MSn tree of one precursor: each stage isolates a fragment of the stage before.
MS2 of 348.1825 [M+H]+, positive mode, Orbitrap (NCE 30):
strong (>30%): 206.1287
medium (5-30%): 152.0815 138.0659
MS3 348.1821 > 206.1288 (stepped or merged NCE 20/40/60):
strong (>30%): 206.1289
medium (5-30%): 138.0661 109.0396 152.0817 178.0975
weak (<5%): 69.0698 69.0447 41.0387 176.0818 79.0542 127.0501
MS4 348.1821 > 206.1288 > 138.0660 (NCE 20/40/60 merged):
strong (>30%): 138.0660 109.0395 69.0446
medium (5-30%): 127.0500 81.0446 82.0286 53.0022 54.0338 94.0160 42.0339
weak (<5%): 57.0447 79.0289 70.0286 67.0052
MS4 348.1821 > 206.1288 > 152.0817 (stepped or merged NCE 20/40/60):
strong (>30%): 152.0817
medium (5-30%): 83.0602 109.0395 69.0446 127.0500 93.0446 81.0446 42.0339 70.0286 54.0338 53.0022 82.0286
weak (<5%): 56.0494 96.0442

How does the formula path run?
C17H23FN5O2+ -(C6H7FN2O)-> C11H16N3O+ -(C5H8)-> C6H8N3O+
C17H23FN5O2+ -(C6H7FN2O)-> C11H16N3O+ -(C4H6)-> C7H10N3O+
What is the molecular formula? C17H22FN5O2. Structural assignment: c1nc(CC)c(F)c(OCC2CCN(c3nccc(OC)n3)CC2)n1.
